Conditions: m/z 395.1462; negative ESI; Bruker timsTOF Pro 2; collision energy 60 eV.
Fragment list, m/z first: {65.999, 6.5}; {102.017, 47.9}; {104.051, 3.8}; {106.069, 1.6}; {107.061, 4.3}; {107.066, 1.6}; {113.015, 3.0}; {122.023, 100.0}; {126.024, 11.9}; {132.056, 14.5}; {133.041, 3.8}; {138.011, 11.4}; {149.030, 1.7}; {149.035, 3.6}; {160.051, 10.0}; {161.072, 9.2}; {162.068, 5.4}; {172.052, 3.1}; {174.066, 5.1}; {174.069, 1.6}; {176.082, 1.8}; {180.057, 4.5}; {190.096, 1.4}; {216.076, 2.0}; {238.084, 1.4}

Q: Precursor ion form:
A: [M-H]-
Q: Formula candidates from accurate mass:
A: C27H21FO2 (+2.3 ppm), C17H28ClF2N2O2P (-2.6 ppm), C12H25N6O7P (+3.1 ppm), C17H19F3N6O2 (+3.3 ppm), C18H28F3O2PS (+8.8 ppm); 134 CHNOPSFCl formulas within 10 ppm
Q: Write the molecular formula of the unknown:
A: C17H19F3N6O2
Q: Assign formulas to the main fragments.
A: 180.057 C8H7FN3O-, 174.066 C9H8N3O-, 172.052 C9H6N3O-, 161.072 C9H9N2O-, 160.051 C8H6N3O-, 133.041 C7H5N2O-, 132.056 C7H6N3-
Q: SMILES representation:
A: Cc1nc2cc(O)nn2c(C)c1CCC(=O)NCc1c(C(F)(F)F)cnn1C
